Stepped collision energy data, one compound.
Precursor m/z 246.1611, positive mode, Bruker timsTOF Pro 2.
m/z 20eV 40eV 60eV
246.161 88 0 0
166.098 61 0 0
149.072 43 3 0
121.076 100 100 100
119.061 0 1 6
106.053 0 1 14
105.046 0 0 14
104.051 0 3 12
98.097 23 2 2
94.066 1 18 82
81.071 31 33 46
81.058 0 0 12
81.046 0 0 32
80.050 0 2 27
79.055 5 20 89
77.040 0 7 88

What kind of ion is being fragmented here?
[M+H]+
What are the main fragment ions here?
166.098 C8H12N3O+, 149.072 C8H9N2O+, 121.076 C7H9N2+, 106.053 C6H6N2+, 105.046 C6H5N2+, 104.051 C7H6N+, 98.097 C6H12N+, 94.066 C6H8N+
Elemental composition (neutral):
C14H19N3O
Which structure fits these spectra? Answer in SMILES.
O=C(NC1CC2CC2C1)C1CCc2cn[nH]c2C1
Name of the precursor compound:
N-{bicyclo[3.1.0]hexan-3-yl}-4,5,6,7-tetrahydro-1H-indazole-6-carboxamide
